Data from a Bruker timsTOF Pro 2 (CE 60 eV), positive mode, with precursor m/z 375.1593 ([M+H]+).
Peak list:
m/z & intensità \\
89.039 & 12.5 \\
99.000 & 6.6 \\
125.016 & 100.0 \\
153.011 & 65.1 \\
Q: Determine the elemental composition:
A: C19H23ClN4O2
Q: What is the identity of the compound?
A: 1-(3-chloro-4-methylbenzoyl)-4-(4-ethoxypyrimidin-2-yl)-1,4-diazepane
Q: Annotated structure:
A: CCOc1ccnc(N2CCCN(C(=O)c3ccc(C)c(Cl)c3)CC2)n1
